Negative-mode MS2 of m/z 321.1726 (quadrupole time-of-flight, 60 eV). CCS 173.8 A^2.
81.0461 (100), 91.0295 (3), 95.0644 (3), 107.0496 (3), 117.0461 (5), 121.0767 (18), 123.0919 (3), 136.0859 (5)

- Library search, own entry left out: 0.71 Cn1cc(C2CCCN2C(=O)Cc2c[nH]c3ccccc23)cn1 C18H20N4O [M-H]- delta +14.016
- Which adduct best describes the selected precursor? [M-H]-
- Suggest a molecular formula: C19H22N4O
- Assigned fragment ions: 136.0859 C7H10N3-; 121.0767 C7H9N2-; 81.0461 C4H5N2-
- Structure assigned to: 3-(1H-indol-3-yl)-1-[2-(1-methyl-1H-pyrazol-4-yl)pyrrolidin-1-yl]propan-1-one
- Any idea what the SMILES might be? Cn1cc(C2CCCN2C(=O)CCc2c[nH]c3ccccc23)cn1
